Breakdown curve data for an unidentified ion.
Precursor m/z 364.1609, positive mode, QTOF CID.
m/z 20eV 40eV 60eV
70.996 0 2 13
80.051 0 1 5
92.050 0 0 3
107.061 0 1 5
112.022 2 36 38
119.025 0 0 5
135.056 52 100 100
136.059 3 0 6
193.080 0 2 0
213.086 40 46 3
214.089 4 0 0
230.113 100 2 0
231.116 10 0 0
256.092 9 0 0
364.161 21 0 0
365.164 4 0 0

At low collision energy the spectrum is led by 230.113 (C10H17FN3S+); at high energy, 135.056 (C7H7N2O+) takes over.
adduct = [M+H]+
fragments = 230.113 C10H17FN3S+, 213.086 C10H14FN2S+, 135.056 C7H7N2O+, 112.022 C5H6NS+
formula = C17H22FN5OS
smiles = Cc1cncc(NC(=O)NCC2CC(F)CN2Cc2csc(C)n2)c1
